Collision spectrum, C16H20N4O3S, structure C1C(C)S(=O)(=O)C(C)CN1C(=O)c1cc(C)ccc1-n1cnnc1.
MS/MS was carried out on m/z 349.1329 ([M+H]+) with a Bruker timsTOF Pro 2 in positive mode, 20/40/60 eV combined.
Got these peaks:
strong (>30%): 159.0561 186.0673 349.1338
medium (5-30%): 77.0395 104.0501 144.0458
weak (<5%): 116.0501 130.0659 131.0615
Collision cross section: 175.8
